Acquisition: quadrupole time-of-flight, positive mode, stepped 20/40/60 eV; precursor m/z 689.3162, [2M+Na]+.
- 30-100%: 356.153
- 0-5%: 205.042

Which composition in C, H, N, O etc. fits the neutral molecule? C16H23N5OS
Precursor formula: C32H46N10NaO2S2+
Which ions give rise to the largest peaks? 356.153 C16H23N5NaOS+
What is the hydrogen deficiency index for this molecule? 8
Can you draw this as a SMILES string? Cc1cnc(C(C)CNC(=O)N2CCC(c3cnn(C)c3)C2)s1
